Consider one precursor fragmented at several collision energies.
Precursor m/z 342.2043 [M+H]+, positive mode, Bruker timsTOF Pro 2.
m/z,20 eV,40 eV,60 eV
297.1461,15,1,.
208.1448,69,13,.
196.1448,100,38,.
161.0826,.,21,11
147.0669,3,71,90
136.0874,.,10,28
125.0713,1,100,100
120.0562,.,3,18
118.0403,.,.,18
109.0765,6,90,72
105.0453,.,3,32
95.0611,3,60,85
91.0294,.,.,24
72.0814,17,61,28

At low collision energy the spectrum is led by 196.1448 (C10H18N3O+); at high energy, 125.0713 (C6H9N2O+) takes over.
- Neutral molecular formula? C17H23N7O
- Translate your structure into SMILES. CCN1CCOC(CNc2nc(C)cc(C#N)n2)C1c1cnn(C)c1
